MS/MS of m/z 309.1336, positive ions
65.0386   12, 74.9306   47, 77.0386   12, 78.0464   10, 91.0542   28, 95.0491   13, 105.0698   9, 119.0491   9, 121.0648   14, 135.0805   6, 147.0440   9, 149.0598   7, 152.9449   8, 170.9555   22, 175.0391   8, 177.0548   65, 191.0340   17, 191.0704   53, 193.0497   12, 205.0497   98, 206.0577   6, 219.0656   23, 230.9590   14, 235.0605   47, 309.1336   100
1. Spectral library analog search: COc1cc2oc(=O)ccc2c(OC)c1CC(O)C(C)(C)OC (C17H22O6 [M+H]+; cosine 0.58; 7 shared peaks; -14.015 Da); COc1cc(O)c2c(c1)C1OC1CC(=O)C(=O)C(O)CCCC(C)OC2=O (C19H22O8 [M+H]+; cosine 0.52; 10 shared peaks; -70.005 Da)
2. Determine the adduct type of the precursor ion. [M+H]+
3. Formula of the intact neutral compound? C16H20O6
4. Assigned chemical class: Phenylpropanoids and polyketides / Coumarins and derivatives
5. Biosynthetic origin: Shikimates and Phenylpropanoids / Coumarins / Simple coumarins
6. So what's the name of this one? Toddalolactone
7. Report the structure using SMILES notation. c1c(OC)c(CC(O)C(C)(C)O)c(OC)c2ccc(=O)oc12
8. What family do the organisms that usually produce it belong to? Rutaceae
9. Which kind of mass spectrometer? Orbitrap ID-X, MSn scans merged into one pseudo-MS2
10. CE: stepped or merged NCE 20/40/60
